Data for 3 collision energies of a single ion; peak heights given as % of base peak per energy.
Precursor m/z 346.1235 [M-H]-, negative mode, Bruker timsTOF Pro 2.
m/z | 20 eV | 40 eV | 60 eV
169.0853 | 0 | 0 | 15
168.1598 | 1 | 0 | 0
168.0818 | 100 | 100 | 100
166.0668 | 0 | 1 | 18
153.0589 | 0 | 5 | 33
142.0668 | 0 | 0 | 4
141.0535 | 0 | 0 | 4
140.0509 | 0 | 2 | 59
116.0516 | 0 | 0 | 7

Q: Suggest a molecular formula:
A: C17H21N3O3S
Q: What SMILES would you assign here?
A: O=S(=O)(N1CC=C(c2c[nH]c3ccccc23)CC1)N1CCOCC1
Q: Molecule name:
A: 3-[1-(morpholine-4-sulfonyl)-1,2,3,6-tetrahydropyridin-4-yl]-1H-indole
